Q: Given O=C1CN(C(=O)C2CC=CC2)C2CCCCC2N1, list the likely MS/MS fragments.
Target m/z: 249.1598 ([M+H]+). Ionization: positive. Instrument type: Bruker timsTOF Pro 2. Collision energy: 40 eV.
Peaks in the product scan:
65.038 = 7 [C5H5+], 67.054 = 47 [C5H7+], 79.054 = 19 [C6H7+], 81.070 = 69 [C6H9+], 93.069 = 3 [C7H9+], 95.049 = 5 [C6H7O+], 96.081 = 12 [C6H10N+], 98.096 = 100 [C6H12N+], 101.035 = 9 [C3H5N2O2+], 110.096 = 60 [C7H12N+], 127.123 = 27 [C7H15N2+], 138.092 = 15 [C8H12NO+], 153.102 = 4 [C8H13N2O+], 155.118 = 31 [C8H15N2O+], 203.155 = 3 [C13H19N2+], 221.165 = 4 [C13H21N2O+]
CCS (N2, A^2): 157.9
